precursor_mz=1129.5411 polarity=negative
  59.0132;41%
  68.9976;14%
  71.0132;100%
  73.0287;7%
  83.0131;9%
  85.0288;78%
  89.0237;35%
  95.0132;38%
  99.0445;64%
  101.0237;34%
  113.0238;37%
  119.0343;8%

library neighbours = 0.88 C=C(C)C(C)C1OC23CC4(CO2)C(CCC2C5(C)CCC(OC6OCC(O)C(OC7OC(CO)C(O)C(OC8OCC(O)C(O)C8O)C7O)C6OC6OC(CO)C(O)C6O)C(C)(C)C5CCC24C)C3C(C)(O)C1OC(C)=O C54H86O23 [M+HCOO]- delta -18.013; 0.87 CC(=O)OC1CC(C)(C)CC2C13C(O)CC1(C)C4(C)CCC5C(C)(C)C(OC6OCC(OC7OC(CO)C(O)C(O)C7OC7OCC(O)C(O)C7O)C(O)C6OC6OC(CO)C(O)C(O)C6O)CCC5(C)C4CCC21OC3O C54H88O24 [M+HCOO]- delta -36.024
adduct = [M-H]-
formula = C55H86O24
fragments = 99.0445 C5H7O2-; 85.0288 C4H5O2-; 71.0132 C3H3O2-
class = Terpene glycosides
groups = carboxylic acid; ester; alcohol; glycoside
smiles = C1C2C3=CCC4C5(C)CCC(OC6OC(C(=O)O)C(OC7OC(CO)C(O)C(O)C7O)C(O)C6OC6OC(CO)C(O)C(O)C6O)C(C)(CO)C5CCC4(C)C3(C)CC(O)C2(COC(C)=O)C(O)C(OC(=O)C(C)=CC)C1(C)C
reported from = Aesculus chinensis, Aesculus hippocastanum
instrument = Orbitrap ID-X
collision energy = 60% (normalized)
